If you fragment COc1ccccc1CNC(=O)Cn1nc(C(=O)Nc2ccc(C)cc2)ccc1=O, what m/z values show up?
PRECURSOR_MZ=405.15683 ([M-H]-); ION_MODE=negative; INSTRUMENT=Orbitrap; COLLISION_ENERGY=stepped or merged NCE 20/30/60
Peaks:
high [over 30%] | 214.07396, 242.09250 [C13H12N3O2-], 109.04015 [C5H5N2O-], 81.02145
mid [5 to 30%] | 405.15588 [C22H21N4O4-], 82.02920, 191.08165, 272.10284 [C14H14N3O3-], 41.99806 [CNO-], 215.08195
